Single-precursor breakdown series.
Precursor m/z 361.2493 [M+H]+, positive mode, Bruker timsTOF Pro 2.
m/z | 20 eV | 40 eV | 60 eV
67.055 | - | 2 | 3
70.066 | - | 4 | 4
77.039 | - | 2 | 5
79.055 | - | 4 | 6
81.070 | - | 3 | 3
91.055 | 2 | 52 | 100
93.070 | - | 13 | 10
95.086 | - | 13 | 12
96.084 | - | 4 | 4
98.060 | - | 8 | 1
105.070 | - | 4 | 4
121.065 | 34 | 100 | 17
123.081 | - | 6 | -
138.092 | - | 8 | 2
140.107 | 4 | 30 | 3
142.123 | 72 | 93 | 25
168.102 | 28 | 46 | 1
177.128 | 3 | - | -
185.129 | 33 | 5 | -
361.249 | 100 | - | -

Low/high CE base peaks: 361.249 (C21H33N2O3+) / 91.055 (C7H7+).
Peak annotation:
185.129 C9H17N2O2+, 168.102 C9H14NO2+, 142.123 C8H16NO+, 140.107 C8H14NO+, 121.065 C8H9O+, 95.086 C7H11+, 93.070 C7H9+, 91.055 C7H7+
Neutral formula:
C21H32N2O3
In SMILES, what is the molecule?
c1ccc(OC)c(CC(NC(=O)N2CCC(C3CCOC3)C2)C(C)C)c1
